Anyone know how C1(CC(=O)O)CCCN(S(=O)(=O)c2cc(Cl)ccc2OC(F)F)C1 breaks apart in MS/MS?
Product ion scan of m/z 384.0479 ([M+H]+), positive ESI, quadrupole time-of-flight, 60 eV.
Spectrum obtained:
mz,intensity,formula
128.991,100,
144.986,36,
173.989,32,
116.991,27,
125.987,23,
156.998,23,
108.985,23,
96.081,17,C6H10N+
83.073,15,C5H9N+
82.066,13,C5H8N+
113.020,13,C6H3F2+
142.990,13,
79.055,10,
140.003,9,
99.000,8,C5H4Cl+
97.992,8,
146.967,7,
81.070,7,C6H9+
77.039,6,
80.050,4,
